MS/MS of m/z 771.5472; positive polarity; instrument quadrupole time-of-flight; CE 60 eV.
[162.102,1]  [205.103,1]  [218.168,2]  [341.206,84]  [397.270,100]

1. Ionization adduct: [2M+Na]+
2. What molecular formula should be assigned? C20H34N6O
3. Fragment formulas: 341.206 C16H26N6NaO+
4. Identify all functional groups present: urea, pyrazole
5. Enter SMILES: CCC(NC(=O)Nc1cc(C(C)(C)C)nn1C(C)(C)C)c1cnn(CC)c1
6. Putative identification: 3-(1,3-di-tert-butyl-1H-pyrazol-5-yl)-1-[1-(1-ethyl-1H-pyrazol-4-yl)propyl]urea
